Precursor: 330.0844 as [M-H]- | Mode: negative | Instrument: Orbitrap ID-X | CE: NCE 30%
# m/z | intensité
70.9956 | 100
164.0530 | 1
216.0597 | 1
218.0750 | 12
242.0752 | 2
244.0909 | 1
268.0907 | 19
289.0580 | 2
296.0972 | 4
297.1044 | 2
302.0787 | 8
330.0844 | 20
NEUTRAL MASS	331.0925
FORMULA	C15H17N5S2
FRAGMENTS	218.0750 C11H12N3S-
SMILES	Cc1nnsc1CNc1ncnc2sc3c(c12)CCC(C)C3
